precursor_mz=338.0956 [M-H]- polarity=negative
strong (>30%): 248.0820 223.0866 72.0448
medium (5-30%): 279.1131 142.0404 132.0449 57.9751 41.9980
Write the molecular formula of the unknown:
C18H17N3O2S
Can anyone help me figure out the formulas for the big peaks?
223.0866 C14H11N2O-, 132.0449 C8H6NO-, 72.0448 C3H6NO-, 57.9751 CNS-, 41.9980 CNO-
Anything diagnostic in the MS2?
41.9980 = cyanate
What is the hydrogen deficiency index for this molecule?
12
Substructure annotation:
amide, aniline nitrogen, benzene ring
What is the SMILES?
CCC(=O)NC(=S)Nc1ccc(-c2nc3cc(C)ccc3o2)cc1
Which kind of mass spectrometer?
Orbitrap ID-X
Energy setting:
NCE 60
